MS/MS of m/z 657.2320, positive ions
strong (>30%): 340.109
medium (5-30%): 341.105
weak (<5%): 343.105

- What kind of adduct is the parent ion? [2M+Na]+
- Monoisotopic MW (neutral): 317.1198
- Elemental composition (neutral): C16H19N3O2S
- Can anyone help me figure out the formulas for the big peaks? 340.109 C16H19N3NaO2S+
- Degrees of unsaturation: 9
- Instrument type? Bruker timsTOF Pro 2
- Collision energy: 20 eV
- CCS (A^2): 261.9
